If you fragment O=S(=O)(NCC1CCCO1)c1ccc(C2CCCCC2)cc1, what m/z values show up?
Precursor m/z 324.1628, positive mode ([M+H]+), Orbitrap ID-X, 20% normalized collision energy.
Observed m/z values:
(56.0492,49) (C3H6N+)
(67.0539,123) (C5H7+)
(71.0489,32) (C4H7O+)
(84.0804,1000) (C5H10N+)
(85.0645,247) (C5H9O+)
(164.0372,28) (C5H10NO3S+)
(194.0808,21)
(207.0837,72) (C12H15OS+)
(223.0788,228) (C12H15O2S+)
(236.1104,70) (C13H18NOS+)
(240.1052,162) (C12H18NO2S+)
(252.1057,39) (C13H18NO2S+)
(324.1625,323) (C17H26NO3S+)
